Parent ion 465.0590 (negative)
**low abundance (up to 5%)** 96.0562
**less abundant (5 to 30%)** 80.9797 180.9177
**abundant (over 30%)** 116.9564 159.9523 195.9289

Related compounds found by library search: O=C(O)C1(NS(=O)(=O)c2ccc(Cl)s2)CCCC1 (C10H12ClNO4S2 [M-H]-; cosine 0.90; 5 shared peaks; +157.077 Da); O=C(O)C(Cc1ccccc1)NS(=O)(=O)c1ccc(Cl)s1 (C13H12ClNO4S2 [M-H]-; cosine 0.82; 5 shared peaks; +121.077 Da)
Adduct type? [M+Cl]-
Theoretical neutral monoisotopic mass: 430.0900
What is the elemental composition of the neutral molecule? C17H23ClN4O3S2
Molecular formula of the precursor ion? C17H23Cl2N4O3S2-
Major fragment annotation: 116.9564 C4H2ClS-; 96.0562 C4H6N3-
SMILES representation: Cc1cc(NC(=O)C2CCN(S(=O)(=O)c3ccc(Cl)s3)CC2)n(C(C)C)n1
Instrument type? Orbitrap ID-X
Energy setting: NCE 60%
